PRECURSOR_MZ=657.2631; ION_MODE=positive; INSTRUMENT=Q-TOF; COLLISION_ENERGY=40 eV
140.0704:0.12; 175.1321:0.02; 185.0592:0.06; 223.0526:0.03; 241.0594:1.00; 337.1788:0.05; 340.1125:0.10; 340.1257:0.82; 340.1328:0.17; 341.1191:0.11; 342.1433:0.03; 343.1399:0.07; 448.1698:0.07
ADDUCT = [2M+Na]+
NEUTRAL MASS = 317.1376
FORMULA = C16H19N3O4
PRECURSOR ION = C32H38N6NaO8+
FRAGMENTS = 140.0704 C7H10NO2+
SMILES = C(=O)(CNC(=O)c1cc2ccccc2[nH]1)N(CC(=O)O)C(C)C
